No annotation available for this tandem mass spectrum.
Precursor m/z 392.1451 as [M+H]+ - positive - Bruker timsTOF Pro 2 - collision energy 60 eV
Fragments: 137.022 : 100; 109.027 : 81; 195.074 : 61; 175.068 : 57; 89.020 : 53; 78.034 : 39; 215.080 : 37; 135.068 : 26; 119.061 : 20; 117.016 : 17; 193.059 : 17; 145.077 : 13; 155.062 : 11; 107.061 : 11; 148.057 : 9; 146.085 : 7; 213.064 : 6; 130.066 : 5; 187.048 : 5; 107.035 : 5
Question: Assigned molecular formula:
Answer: C17H16F3N7O
Question: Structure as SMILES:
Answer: FC(F)(F)C1(c2nc(-c3nnc(C4CC4)[nH]3)no2)CCN(c2ccccn2)C1
